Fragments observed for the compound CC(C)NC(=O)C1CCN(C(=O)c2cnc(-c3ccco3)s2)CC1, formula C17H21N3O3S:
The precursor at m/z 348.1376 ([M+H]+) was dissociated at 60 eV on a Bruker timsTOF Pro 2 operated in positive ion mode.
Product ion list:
- Dominant (above 30% of base peak): 150.001 [C7H4NOS+]
- Intermediate (5-30%): 110.990, 112.076 [C6H10NO+], 122.006 [C6H4NS+], 177.996 [C8H4NO2S+]
- Minor (below 5%): 84.081 [C5H10N+], 94.029, 94.995, 106.029 [C6H4NO+], 122.990, 124.022 [C6H6NS+], 152.017 [C7H6NOS+]
